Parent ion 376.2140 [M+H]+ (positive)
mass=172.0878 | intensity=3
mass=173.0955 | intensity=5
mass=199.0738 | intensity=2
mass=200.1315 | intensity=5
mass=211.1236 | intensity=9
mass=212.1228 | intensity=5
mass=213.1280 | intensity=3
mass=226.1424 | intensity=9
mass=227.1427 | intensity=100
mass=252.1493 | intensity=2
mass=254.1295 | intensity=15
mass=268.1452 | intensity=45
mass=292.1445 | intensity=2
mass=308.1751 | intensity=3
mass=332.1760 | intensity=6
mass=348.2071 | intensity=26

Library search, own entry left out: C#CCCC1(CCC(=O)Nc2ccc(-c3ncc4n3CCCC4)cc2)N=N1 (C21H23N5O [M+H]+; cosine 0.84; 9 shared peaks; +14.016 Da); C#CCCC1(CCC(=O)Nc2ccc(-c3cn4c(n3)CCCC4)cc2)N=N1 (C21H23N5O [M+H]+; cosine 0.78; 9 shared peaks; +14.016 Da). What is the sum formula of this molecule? C22H25N5O. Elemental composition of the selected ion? C22H26N5O+. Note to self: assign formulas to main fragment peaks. 348.2071 C22H26N3O+; 332.1760 C21H22N3O+; 268.1452 C16H18N3O+; 254.1295 C15H16N3O+; 211.1236 C14H15N2+; 200.1315 C13H16N2+. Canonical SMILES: C1(C)CCCn2cc(-c3cccc(NC(=O)CCC4(CCC#C)N=N4)c3)nc21. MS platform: Bruker timsTOF Pro 2. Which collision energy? 40 eV. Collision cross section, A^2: 197.8.
